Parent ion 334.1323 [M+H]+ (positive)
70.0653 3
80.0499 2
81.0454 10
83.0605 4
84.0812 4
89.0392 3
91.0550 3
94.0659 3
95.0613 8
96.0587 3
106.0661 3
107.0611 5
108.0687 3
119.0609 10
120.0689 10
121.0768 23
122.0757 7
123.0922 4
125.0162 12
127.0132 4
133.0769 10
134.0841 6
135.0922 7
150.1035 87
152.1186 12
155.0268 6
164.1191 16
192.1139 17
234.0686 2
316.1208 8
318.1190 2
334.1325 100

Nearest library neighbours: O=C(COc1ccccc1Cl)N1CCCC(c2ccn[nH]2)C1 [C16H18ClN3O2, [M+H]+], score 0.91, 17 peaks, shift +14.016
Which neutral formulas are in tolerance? C17H20ClN3O2 (+1.9 ppm), C9H18F3N5O5 (-2.9 ppm), C11H21F2NO8 (+4.5 ppm), C13H26Cl2FNO3 (-7.1 ppm); 59 CHNOPSFCl formulas within 10 ppm
Write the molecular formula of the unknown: C17H20ClN3O2
What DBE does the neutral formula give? 9
Identify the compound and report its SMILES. Cc1c(Cl)cccc1OCC(=O)N1CCCC(c2ccn[nH]2)C1
What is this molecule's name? 2-(3-chloro-2-methylphenoxy)-1-[3-(1H-pyrazol-5-yl)piperidin-1-yl]ethan-1-one
MS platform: Bruker timsTOF Pro 2
Which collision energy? 20/40/60 eV combined
Collision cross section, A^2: 166.7
